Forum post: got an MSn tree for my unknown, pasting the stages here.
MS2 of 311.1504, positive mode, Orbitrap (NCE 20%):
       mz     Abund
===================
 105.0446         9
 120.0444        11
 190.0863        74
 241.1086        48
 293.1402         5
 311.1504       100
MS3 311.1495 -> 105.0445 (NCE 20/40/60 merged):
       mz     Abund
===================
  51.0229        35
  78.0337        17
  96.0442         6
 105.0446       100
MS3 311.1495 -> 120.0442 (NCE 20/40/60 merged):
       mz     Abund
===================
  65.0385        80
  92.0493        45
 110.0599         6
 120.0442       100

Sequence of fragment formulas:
C17H19N4O2+ -(C11H14N2O2)-> C6H5N2+
C17H19N4O2+ -(C10H13N3O)-> C7H6NO+
Adduct	[M+H]+
Formula	C17H18N4O2
Smiles	CCCC(=O)Nc1ccc(C(=O)NN=Cc2cccnc2)cc1
